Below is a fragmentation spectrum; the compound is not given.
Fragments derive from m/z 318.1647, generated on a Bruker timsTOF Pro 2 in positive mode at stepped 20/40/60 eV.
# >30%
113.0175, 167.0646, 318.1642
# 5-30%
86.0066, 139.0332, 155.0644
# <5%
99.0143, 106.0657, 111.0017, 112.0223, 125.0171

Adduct [M+H]+ -> M = 318.1647 - 1.0073 = 317.1574 Da
Formula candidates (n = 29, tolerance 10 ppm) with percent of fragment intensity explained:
C17H23N3OS +3.9 ppm, 100%
C14H27N3OS2 -6.7 ppm, 100%
C10H20FN9S +8.8 ppm, 100%
Equally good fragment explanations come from C17H23N3OS and C14H27N3OS2. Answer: C17H23N3OS, with +3.9 ppm error and RDBE 8.
Annotated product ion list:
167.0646 C8H11N2S+, loss of C9H13NO
155.0644 C7H11N2S+, loss of C10H13NO
139.0332 C6H7N2S+, loss of C11H17NO
113.0175 C4H5N2S+, loss of C13H19NO
86.0066 C3H4NS+, loss of C14H20N2O
Putative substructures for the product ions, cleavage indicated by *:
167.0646 *C1CCN(c2nccs2)CC1
155.0644 *CCN(CC*)c1nccs1
86.0066 *c1nccs1
Verdict: 3-(3-{[1-(1,3-thiazol-2-yl)piperidin-4-yl]amino}phenyl)propan-1-ol, formula C17H23N3OS, SMILES OCCCc1cccc(NC2CCN(c3nccs3)CC2)c1.
